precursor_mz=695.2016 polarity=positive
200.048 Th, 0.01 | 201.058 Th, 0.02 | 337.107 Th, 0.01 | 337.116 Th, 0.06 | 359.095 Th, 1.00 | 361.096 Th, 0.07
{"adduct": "[2M+Na]+", "neutral_mass": "336.1056", "formula": "C15H17FN4O2S", "groups": "lactam; thioether; benzene ring; aryl fluoride", "smiles": "S(c1nnc(O)n1CCC)C1CCN(c2ccccc2F)C1=O", "instrument": "Bruker timsTOF Pro 2", "collision_energy": "40 eV", "ccs": "252.0"}
